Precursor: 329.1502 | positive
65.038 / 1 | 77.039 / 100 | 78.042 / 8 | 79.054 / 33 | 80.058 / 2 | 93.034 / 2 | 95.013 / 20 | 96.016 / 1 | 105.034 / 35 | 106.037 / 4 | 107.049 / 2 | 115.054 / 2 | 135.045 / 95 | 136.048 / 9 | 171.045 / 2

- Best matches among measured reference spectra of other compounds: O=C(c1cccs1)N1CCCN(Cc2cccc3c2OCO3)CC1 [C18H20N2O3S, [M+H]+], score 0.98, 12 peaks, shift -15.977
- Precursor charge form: [M+H]+
- Formula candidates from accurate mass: C11H20N8O2S (-0.2 ppm), C11H26ClN4O3P (-0.6 ppm), C18H20N2O4 (+1.9 ppm), C21H19F3 (-2.9 ppm); 50 CHNOPSFCl formulas within 10 ppm
- Which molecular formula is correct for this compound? C18H20N2O4
- Functional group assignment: amide; secondary amine; benzene ring; piperidine; furan
- Which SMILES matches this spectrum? O=C(c1ccoc1)N1CCC(NCc2cccc3c2OCO3)CC1
- Which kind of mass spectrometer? Bruker timsTOF Pro 2
- Collision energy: 60 eV
- Collision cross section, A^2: 174.5
